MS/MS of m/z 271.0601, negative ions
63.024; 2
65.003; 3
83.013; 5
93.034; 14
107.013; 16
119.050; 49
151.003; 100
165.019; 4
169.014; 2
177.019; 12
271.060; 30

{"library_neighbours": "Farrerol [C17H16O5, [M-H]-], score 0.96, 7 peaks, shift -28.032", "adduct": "[M-H]-", "formula": "C15H12O5", "class": "Phenylpropanoids and polyketides > Flavonoids > Flavans", "np_class": "Shikimates and Phenylpropanoids; Flavonoids; Flavanones", "smiles": "O=C1CC(c2ccc(O)cc2)Oc2cc(O)cc(O)c21", "name": "naringenin", "reported_from": "Solanum lycopersicum, Prunus persica, Prunus avium, among others", "instrument": "Orbitrap ID-X", "collision_energy": "NCE 30"}
